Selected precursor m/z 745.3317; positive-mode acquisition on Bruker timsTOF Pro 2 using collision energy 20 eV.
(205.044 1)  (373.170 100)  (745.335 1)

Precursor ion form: [2M+H]+
Candidate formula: C19H24N4O2S
Top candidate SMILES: Cc1cc(C(=O)N2CCC3(CCN(C)C3=O)CC2)c(C)n1-c1nccs1
Known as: 8-[2,5-dimethyl-1-(1,3-thiazol-2-yl)-1H-pyrrole-3-carbonyl]-2-methyl-2,8-diazaspiro[4.5]decan-1-one
